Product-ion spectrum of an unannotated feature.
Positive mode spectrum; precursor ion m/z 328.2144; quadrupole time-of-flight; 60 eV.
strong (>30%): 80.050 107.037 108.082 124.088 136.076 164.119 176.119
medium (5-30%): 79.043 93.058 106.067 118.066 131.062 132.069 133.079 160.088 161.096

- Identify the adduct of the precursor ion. [M+H]+
- Can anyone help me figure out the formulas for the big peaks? 176.119 C10H14N3+, 164.119 C9H14N3+, 136.076 C8H10NO+, 124.088 C6H10N3+, 108.082 C7H10N+, 93.058 C6H7N+, 80.050 C5H6N+, 79.043 C5H5N+
- m/z 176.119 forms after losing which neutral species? C8H12N2O
- Formula: C18H25N5O
- Groups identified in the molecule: amide; pyrrolidine
- Enter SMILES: CCCc1[nH]ccc1C(=O)N1CCCC1c1ccc(N(C)C)nn1
- What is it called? N,N-dimethyl-6-[1-(2-propyl-1H-pyrrole-3-carbonyl)pyrrolidin-2-yl]pyridazin-3-amine
